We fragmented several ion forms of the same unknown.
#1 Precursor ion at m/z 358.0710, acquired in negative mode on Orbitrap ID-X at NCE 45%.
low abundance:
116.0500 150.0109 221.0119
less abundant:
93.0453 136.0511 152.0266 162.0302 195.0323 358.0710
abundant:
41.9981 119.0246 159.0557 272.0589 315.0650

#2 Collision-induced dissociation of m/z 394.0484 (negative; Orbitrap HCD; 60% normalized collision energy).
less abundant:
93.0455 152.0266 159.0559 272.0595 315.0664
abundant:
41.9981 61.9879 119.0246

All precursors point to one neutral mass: 359.0783 from 358.0710 as [M-H]-, 359.0790 from 394.0484 as [M+Cl]-.
{"formula": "C16H14ClN5O3", "fragments": "from the [M-H]- precursor, 315.0650 C15H12ClN4O2-; 272.0589 C14H11ClN3O-; 159.0557 C9H7N2O-; 119.0246 C6H3N2O-; 41.9981 CNO-", "smiles": "NC(=O)c1ccc(NC(=O)c2ccc(Cl)c(N3CCNC3=O)c2)cn1"}
